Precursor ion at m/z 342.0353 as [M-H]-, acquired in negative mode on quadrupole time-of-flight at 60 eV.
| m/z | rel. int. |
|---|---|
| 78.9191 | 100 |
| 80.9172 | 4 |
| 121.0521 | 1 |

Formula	C14H18BrNO4
Diagnostic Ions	78.9191 = bromide
Smiles	CC(C)C(C)(O)CNC(=O)c1cc(Br)cc(C(=O)O)c1
